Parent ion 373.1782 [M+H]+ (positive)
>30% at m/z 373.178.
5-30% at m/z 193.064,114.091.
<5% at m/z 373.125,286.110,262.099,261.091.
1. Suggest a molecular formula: C17H28N2O5S
2. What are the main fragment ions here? 193.064 C6H13N2O3S+; 114.091 C6H12NO+
3. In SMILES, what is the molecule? CCOc1cc(S(=O)(=O)NCCN2CCOCC2)c(OCC)cc1C
4. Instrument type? Orbitrap ID-X
5. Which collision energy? NCE 20%
